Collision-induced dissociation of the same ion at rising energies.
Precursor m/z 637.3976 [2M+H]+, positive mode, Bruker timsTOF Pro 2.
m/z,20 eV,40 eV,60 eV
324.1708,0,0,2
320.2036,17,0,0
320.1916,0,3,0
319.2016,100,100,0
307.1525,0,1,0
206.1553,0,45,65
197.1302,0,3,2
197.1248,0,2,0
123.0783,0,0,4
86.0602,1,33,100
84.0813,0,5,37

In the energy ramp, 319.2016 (C18H27N2O3+) starts as the base peak and 86.0602 (C4H8NO+) ends as it.
1. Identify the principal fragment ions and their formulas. 319.2016 C18H27N2O3+; 206.1553 C13H20NO+; 86.0602 C4H8NO+; 84.0813 C5H10N+
2. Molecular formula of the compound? C18H26N2O3
3. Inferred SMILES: Cc1cccc(C)c1OC1CCN(C(=O)C2COCCN2)CC1
4. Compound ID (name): 3-[4-(2,6-dimethylphenoxy)piperidine-1-carbonyl]morpholine
